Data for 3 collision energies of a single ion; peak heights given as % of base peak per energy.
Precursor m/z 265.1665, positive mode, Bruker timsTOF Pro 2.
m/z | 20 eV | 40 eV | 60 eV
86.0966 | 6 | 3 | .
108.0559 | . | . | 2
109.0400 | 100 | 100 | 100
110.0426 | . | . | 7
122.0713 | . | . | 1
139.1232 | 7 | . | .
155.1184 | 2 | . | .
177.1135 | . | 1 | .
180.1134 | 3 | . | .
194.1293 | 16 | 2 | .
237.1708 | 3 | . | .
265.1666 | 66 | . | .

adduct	[M+H]+
formula	C13H20N4O2
smiles	n1c(C(=O)N2C(C)C(=O)N(C)C(C)C2C)ccn1C
